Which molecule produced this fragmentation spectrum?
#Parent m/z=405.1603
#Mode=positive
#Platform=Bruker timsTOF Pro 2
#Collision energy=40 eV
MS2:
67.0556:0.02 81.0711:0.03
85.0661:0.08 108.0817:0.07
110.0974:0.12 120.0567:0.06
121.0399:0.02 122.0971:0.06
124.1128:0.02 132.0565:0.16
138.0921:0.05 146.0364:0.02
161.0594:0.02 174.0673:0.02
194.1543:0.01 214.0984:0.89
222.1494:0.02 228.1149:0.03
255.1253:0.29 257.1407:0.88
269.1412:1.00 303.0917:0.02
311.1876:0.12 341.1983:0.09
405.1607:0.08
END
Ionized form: [M+H]+
Composition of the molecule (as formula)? C19H24N4O4S
Molecular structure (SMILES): O=S(=O)(C1CCOCC1)N1CC2CCCC2(c2nc(-c3cccnc3)no2)C1
Molecule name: 3-{5-[(3aS,6aS)-2-(oxane-4-sulfonyl)-octahydrocyclopenta[c]pyrrol-3a-yl]-1,2,4-oxadiazol-3-yl}pyridine
